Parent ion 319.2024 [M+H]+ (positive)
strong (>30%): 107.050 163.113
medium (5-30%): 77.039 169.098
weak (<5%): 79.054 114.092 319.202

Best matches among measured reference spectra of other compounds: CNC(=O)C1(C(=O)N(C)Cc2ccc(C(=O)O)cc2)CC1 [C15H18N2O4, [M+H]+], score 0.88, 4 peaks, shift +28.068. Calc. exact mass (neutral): 318.1943. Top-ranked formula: C18H26N2O3. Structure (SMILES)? CC(C)COc1ccc(CNC(=O)NC2CC3CCC2O3)cc1. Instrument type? Bruker timsTOF Pro 2. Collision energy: 20/40/60 eV combined. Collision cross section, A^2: 185.6.
